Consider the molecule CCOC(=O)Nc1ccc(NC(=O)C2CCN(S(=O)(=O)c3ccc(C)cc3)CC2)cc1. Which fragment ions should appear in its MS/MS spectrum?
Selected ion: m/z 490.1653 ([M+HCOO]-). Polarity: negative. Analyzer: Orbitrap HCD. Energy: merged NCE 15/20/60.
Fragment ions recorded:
44.9978:3 63.9620:4 79.9807:2 106.0532:5 106.0658:24 133.0403:8 155.0168:16 170.0275:100 179.0821:2 398.1178:5 444.1599:58
